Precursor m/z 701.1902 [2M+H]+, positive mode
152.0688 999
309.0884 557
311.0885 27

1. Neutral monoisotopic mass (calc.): 350.0912
2. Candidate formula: C14H17F3N2O3S
3. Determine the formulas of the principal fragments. 152.0688 C6H9F3N+
4. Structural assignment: CC(=O)N1CC(NS(=O)(=O)c2ccccc2)CCC1C(F)(F)F
5. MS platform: Bruker timsTOF Pro 2
6. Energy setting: 60 eV
7. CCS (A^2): 242.4
